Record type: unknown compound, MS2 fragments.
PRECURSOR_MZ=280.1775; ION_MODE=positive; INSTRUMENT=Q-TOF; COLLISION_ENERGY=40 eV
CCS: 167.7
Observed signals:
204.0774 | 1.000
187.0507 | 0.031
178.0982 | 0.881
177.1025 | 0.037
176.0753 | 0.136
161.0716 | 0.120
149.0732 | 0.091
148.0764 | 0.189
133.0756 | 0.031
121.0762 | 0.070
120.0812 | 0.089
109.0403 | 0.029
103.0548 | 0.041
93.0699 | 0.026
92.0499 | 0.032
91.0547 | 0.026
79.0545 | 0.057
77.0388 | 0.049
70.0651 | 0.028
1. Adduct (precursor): [M+H]+
2. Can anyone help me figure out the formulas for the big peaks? 204.0774 C10H10N3O2+; 178.0982 C9H12N3O+; 161.0716 C9H9N2O+; 149.0732 C8H9N2O+; 148.0764 C9H10NO+; 121.0762 C7H9N2+; 120.0812 C8H10N+; 92.0499 C6H6N+
3. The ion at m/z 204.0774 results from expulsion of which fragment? C3H12N2
4. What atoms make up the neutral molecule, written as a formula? C13H21N5O2
5. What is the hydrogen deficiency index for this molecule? 6
6. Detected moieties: amide; urea; piperidine; pyrazole
7. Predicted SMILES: CC(C)NC(=O)N1CCCC(c2cc(C(N)=O)[nH]n2)C1
